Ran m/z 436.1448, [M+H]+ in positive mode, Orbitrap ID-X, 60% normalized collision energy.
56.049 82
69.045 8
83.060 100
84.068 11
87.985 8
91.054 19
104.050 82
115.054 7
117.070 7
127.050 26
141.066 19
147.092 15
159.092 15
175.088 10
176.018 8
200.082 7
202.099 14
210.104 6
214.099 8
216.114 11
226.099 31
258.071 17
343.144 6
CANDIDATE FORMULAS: C13H30ClN5O5S2 (-0.4 ppm), C14H20ClF6N7 (+0.5 ppm), C19H28ClFNO5P (-0.6 ppm), C14H29Cl2FN5O3P (+1.4 ppm), C22H21N5O3S (+2.3 ppm); 102 CHNOPSFCl formulas within 5 ppm
FORMULA: C22H21N5O3S
SMILES: Cc1c(NC(=O)CSc2nnc(Cc3ccccc3)o2)c(=O)n(-c2ccccc2)n1C
